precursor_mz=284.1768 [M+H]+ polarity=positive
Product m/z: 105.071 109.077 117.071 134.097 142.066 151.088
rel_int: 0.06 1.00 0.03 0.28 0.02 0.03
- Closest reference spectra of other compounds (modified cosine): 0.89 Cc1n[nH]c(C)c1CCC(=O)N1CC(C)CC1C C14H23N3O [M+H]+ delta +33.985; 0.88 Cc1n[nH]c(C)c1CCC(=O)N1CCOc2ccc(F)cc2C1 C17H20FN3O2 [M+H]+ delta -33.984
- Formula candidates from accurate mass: C17H21N3O (+3.7 ppm), C11H23F2N3O3 (-4.3 ppm), C13H27ClFNO2 (-6.8 ppm), C10H18FN9 (+9.2 ppm); 14 CHNOPSFCl formulas within 10 ppm
- Proposed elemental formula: C17H21N3O
- For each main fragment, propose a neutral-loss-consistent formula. 151.088 C8H11N2O+; 134.097 C9H12N+; 117.071 C9H9+; 109.077 C6H9N2+; 105.071 C8H9+
- What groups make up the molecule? amide, benzene ring, pyrazole
- Best-matching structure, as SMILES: Cc1n[nH]c(C)c1CCC(=O)N1CCc2ccccc2C1
- Which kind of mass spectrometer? Bruker timsTOF Pro 2
- Which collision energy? 40 eV
